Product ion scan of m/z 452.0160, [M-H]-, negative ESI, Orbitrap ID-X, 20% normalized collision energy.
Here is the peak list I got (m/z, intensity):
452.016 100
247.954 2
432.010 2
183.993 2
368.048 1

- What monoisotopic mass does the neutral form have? 453.0249
- Candidate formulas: C14H12ClF4N7S2 (+2.8 ppm), C20H14ClF2NO5S (-3.6 ppm), C21H12ClF4NO2S (+4.3 ppm); 178 CHNOPSFCl formulas within 5 ppm
- Give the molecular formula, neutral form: C20H14ClF2NO5S
- What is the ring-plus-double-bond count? 13
- Resolved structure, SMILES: Oc1c(Cl)cc(C(=O)OC)cc1S(=O)(=O)Nc1cc(-c2ccccc2)c(F)cc1F
